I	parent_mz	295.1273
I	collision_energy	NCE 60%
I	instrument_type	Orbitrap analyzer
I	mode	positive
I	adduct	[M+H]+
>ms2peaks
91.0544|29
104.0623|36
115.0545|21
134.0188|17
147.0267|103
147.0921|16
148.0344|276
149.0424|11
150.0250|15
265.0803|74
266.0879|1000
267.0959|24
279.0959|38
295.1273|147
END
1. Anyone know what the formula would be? C18H18N2S
2. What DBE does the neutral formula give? 11
3. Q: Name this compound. Fatostatin
4. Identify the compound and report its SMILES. CCCc1cc(-c2nc(-c3ccc(C)cc3)cs2)ccn1
